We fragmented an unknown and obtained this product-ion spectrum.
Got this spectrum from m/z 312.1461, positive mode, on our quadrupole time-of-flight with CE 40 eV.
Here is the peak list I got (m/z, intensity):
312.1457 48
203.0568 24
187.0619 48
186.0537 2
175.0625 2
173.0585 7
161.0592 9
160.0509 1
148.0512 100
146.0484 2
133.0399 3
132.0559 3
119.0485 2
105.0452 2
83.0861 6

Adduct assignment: [M+H]+
Neutral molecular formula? C16H17N5O2
Annotation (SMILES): O=c1c2ccncc2ncn1Cc1noc(C2CCCCC2)n1
